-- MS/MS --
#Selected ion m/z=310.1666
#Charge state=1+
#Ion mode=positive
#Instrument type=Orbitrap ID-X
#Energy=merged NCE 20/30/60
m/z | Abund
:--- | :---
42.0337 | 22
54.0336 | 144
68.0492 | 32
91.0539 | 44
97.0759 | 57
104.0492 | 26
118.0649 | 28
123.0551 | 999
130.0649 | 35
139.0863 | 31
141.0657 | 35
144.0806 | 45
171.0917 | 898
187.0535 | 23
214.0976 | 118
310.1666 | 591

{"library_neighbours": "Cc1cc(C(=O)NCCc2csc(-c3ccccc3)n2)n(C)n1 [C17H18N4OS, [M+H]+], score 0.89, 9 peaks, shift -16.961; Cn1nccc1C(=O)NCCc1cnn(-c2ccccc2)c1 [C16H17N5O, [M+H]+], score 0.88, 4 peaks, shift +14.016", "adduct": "[M+H]+", "formula": "C17H19N5O", "fragments": "214.0976 C12H12N3O+; 171.0917 C11H11N2+; 123.0551 C6H7N2O+; 97.0759 C5H9N2+; 54.0336 C3H4N+", "groups": "amide; benzene ring; pyrazole", "smiles": "Cc1cc(C(=O)NCCc2ccn(-c3ccccc3)n2)n(C)n1"}
